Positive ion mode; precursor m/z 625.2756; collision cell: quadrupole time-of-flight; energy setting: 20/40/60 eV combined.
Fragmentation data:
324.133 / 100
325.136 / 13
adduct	[2M+Na]+
formula	C16H19N3O3
